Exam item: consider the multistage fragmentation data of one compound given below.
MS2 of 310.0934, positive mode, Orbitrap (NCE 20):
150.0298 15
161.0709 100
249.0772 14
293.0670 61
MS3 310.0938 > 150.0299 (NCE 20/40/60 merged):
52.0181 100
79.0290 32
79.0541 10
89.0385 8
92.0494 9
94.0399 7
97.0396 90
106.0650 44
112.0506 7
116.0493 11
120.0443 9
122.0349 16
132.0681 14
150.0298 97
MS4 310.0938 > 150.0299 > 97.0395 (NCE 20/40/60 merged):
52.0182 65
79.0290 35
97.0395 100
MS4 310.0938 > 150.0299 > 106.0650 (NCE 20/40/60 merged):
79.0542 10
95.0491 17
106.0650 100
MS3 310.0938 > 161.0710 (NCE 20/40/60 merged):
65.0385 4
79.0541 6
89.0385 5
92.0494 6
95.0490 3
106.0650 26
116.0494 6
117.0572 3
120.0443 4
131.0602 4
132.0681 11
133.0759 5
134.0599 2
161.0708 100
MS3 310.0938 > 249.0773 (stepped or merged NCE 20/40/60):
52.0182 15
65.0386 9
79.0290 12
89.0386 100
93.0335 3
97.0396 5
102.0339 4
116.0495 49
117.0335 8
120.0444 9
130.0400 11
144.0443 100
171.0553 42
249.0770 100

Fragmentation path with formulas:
C15H12N5O3+ -(C9H8N2O)-> C6H4N3O2+
C15H12N5O3+ -(C6H3N3O2)-> C9H9N2O+
C15H12N5O3+ -(CH3NO2)-> C14H9N4O+
Q: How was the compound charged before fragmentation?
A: [M+H]+
Q: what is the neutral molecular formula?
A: C15H11N5O3
Q: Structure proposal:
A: NC(=O)c1nccnc1C(=O)Nc1cccc(-c2ncco2)c1
